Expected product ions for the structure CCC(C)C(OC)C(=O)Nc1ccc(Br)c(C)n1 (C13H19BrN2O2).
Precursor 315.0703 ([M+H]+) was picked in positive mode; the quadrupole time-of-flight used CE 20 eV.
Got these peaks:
M/Z	I	annotation
69.0706	2	C5H9+
101.0968	17	C6H13O+
186.9871	11	C6H8BrN2+
212.9666	87	C7H6BrN2O+
255.0501	23	C11H16BrN2+
265.0345	5	C12H14BrN2+
283.0448	17	C12H16BrN2O+
315.0711	100	C13H20BrN2O2+
